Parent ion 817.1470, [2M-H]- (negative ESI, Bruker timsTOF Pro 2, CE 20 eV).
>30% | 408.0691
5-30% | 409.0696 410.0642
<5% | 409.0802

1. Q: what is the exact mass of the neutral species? 409.0766
2. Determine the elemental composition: C17H19N3O5S2
3. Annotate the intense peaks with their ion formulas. 408.0691 C17H18N3O5S2-
